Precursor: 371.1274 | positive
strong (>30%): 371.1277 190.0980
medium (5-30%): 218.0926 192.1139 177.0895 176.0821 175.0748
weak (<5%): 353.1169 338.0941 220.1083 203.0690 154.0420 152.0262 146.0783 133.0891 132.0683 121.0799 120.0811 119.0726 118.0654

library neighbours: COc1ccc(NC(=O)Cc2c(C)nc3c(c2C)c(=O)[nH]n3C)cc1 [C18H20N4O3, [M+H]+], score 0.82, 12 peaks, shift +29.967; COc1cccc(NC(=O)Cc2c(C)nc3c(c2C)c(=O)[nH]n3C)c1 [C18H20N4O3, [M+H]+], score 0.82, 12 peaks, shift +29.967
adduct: [M+H]+
formula: C19H19ClN4O2
fragments: 218.0926 C11H12N3O2+, 192.1139 C10H14N3O+, 190.0980 C10H12N3O+
groups: amide, benzene ring, pyridine, pyrazole, aryl chloride
smiles: Cc1nc2c(c(C)c1CC(=O)N1Cc3cccc(Cl)c3C1)c(=O)[nH]n2C
instrument: Bruker timsTOF Pro 2
collision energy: stepped 20/40/60 eV
ccs: 192.3
